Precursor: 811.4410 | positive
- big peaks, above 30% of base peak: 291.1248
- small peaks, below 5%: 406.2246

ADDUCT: [2M+H]+
NEUTRAL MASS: 405.2165
FORMULA: C23H27N5O2
PRECURSOR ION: C46H55N10O4+
FRAGMENTS: 406.2246 C23H28N5O2+, 291.1248 C17H15N4O+
NAME: 4-(2,6-dimethylmorpholine-4-carbonyl)-N-{[3-methyl-4-(1H-1,2,4-triazol-1-yl)phenyl]methyl}aniline
SMILES: Cc1cc(CNc2ccc(C(=O)N3CC(C)OC(C)C3)cc2)ccc1-n1cncn1
INSTRUMENT: Bruker timsTOF Pro 2
COLLISION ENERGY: 60 eV
CCS: 285.4
